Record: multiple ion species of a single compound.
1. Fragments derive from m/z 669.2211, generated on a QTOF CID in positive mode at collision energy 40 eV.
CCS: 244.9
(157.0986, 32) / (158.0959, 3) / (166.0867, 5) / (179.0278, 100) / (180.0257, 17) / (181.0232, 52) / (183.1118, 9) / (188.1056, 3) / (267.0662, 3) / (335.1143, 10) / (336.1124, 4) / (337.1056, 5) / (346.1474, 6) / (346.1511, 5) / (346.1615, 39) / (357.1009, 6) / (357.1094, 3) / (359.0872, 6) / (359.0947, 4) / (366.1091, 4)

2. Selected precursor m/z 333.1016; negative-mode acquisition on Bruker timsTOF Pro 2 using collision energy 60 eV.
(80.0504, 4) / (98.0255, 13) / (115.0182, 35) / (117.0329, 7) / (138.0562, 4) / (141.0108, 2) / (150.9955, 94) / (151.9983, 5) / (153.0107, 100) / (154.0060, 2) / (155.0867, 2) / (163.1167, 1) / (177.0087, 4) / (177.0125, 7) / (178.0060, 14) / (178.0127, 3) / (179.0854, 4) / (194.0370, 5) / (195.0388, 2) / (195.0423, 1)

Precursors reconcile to 334.1069 from 669.2211 as [2M+H]+; 334.1089 from 333.1016 as [M-H]-.
formula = C17H19ClN2O3
fragments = from the [2M+H]+ precursor, 188.1056 C12H14NO+; 183.1118 C9H15N2O2+; 179.0278 C10H8ClO+; 166.0867 C9H12NO2+; 157.0986 C7H13N2O2+
smiles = CCN1CC(C(=O)NC(C)c2cc3cc(Cl)ccc3o2)CC1=O
